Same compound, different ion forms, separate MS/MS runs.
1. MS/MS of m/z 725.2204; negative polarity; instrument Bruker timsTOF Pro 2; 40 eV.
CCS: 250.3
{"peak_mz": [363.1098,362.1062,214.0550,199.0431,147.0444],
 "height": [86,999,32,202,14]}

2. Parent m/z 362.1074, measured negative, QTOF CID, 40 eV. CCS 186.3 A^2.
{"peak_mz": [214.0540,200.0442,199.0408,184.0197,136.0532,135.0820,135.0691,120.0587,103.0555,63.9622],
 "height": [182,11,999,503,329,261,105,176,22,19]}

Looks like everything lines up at 363.1138 from 725.2204 as [2M-H]-; 363.1147 from 362.1074 as [M-H]- neutral.
FORMULA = C18H21NO5S
FRAGMENTS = from the [M-H]- precursor, 214.0540 C9H12NO3S-; 135.0820 C9H11O-; 135.0691 C8H9NO-; 120.0587 C8H8O-
SMILES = Cc1cc(S(=O)(=O)NC(Cc2ccccc2)C(=O)O)cc(C)c1OC
